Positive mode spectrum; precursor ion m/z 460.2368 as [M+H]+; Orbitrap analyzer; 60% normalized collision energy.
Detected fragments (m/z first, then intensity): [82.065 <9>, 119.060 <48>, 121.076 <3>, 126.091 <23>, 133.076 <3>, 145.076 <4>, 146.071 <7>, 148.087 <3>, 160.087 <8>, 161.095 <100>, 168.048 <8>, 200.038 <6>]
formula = C23H33N5O3S
smiles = Cc1c(C(=O)N2CCC(C)CC2)c(S(=O)(=O)N2CCN(c3ccccn3)CC2)c(C)n1C
name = 1-(PYRIDIN-2-YL)-4-{[1,2,5-TRIMETHYL-4-(4-METHYLPIPERIDINE-1-CARBONYL)-1H-PYRROL-3-YL]SULFONYL}PIPERAZINE
